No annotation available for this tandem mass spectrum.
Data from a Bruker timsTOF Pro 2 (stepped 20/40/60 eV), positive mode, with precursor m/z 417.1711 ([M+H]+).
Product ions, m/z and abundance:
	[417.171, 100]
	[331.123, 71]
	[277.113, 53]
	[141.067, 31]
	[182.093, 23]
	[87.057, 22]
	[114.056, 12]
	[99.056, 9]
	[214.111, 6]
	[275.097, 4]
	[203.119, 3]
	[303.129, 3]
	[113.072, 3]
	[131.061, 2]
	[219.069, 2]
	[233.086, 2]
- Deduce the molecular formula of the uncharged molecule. C19H24N6O3S
- What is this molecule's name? 1-(2-{[4-(4-methylphenyl)-5-(morpholin-4-yl)-4H-1,2,4-triazol-3-yl]sulfanyl}propanoyl)imidazolidin-2-one
- What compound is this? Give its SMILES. c1cc(-n2c(SC(C)C(=O)N3CCNC3=O)nnc2N2CCOCC2)ccc1C
